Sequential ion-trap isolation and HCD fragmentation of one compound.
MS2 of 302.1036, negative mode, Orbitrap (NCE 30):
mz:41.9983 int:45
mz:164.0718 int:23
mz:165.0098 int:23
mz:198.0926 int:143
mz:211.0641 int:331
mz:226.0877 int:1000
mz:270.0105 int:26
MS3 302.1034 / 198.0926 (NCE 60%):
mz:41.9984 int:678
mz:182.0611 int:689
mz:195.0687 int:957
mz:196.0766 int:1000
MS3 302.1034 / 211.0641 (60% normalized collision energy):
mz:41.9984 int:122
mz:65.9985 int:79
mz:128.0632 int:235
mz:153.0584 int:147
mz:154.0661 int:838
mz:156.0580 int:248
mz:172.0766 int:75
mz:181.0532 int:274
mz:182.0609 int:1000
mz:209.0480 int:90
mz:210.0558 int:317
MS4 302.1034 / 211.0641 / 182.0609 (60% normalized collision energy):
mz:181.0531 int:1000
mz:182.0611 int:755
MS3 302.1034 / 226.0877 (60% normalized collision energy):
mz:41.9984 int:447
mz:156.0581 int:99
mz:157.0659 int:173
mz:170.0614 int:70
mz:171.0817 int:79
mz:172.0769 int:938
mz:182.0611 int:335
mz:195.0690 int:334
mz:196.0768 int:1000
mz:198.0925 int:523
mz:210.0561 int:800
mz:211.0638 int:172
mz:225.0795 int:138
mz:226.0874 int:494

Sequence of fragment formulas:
C16H16NO5-, minus C3H4O4 gives C13H12NO-
C16H16NO5-, minus C3H7O3 gives C13H9NO2-, minus CHO gives C12H8NO-
C16H16NO5-, minus C2H4O3 gives C14H12NO2-
- Which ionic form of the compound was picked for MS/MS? [M-H]-
- Formula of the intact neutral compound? C16H17NO5
- Top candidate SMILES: COc1ccc(C)cc1C(=O)NCc1cc(C(=O)O)c(C)o1
